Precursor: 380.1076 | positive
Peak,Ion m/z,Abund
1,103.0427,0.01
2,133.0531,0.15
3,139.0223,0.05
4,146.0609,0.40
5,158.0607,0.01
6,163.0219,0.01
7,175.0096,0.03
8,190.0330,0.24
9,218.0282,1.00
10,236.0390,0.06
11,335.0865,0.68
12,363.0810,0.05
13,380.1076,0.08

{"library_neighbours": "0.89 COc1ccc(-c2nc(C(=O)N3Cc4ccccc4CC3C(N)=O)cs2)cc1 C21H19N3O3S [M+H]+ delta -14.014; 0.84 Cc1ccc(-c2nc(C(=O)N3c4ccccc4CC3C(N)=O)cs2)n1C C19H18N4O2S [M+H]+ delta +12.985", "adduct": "[M+H]+", "neutral_mass": "379.0991", "formula": "C20H17N3O3S", "precursor_ion": "C20H18N3O3S+", "smiles": "COc1ccc(-c2nc(C(=O)N3c4ccccc4CC3C(N)=O)cs2)cc1", "instrument": "Bruker timsTOF Pro 2", "collision_energy": "20/40/60 eV combined", "ccs": "188.6"}
